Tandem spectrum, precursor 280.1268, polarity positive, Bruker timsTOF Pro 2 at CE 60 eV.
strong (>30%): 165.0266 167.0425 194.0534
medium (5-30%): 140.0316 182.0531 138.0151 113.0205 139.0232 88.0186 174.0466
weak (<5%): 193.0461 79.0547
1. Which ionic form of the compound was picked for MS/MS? [M+H]+
2. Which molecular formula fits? C14H15F2N3O
3. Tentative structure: Fc1cc2ncnc(NCC3CCCOC3)c2cc1F
